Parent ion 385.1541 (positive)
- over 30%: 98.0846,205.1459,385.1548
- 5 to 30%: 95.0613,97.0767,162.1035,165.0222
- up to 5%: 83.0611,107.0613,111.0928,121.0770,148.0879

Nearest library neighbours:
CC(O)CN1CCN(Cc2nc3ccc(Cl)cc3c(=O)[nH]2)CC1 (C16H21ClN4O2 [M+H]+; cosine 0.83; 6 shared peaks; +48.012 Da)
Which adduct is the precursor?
[M+H]+
Formula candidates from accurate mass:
C19H21ClN6O (+0.7 ppm), C18H25ClF4O2 (-2.9 ppm), C24H23ClF2 (+3.1 ppm), C16H24F4N2O2S (-6.9 ppm); 117 CHNOPSFCl formulas within 10 ppm
Composition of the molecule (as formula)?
C19H21ClN6O
Elucidated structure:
Nc1cc(CN2CCN(Cc3nc(-c4ccc(Cl)cc4)no3)CC2)ccn1
Instrument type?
Bruker timsTOF Pro 2
CE:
20/40/60 eV combined
Collision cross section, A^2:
199.2
